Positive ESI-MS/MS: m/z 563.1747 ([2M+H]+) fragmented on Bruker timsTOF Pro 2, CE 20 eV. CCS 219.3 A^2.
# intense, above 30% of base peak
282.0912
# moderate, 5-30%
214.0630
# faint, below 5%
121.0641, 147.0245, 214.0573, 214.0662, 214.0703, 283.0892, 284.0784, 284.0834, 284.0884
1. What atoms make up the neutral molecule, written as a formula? C12H15N3O3S
2. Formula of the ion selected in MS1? C24H31N6O6S2+
3. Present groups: sulfonamide; pyrrolidine; furan; imidazole
4. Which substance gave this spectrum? 4-{[2-(furan-2-yl)pyrrolidin-1-yl]sulfonyl}-1-methyl-1H-imidazole
5. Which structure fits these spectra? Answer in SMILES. Cn1cnc(S(=O)(=O)N2CCCC2c2ccco2)c1
